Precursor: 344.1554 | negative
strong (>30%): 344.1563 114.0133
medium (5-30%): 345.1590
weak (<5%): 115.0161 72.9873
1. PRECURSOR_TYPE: [M-H]-
2. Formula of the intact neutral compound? C17H23N5OS
3. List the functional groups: tertiary amine, urea, benzene ring, piperidine
4. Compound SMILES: Cc1nnc(NC(=O)NC2CCN(CCc3ccccc3)CC2)s1
5. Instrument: Bruker timsTOF Pro 2
6. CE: 20 eV
7. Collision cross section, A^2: 199.3
